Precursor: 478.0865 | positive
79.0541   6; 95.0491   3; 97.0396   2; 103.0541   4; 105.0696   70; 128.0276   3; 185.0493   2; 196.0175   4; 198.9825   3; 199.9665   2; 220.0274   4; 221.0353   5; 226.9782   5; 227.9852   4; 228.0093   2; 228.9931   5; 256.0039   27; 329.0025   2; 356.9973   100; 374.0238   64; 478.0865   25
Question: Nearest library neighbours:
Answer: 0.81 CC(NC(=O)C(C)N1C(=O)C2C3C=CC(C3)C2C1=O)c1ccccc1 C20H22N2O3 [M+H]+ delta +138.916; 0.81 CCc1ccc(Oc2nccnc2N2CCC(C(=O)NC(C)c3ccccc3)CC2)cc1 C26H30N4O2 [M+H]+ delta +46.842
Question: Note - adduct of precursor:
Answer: [M+H]+
Question: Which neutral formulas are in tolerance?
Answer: C27H13ClFN5O (-0.1 ppm), C21H21Cl2N5O2S (-0.2 ppm), C11H27Cl2FN5O6PS (+2.4 ppm), C13H25Cl2F3N3O6P (-3.7 ppm); 209 CHNOPSFCl formulas within 5 ppm
Question: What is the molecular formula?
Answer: C21H21Cl2N5O2S
Question: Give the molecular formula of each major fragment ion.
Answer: 374.0238 C13H14Cl2N5O2S+, 356.9973 C13H11Cl2N4O2S+, 105.0696 C8H9+, 103.0541 C8H7+, 79.0541 C6H7+
Question: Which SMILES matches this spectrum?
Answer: CC(NC(=O)CSc1nnc(CC(=O)Nc2ccc(Cl)c(Cl)c2)n1C)c1ccccc1
Question: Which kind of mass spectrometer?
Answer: Orbitrap ID-X
Question: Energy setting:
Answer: merged NCE 20/30/60
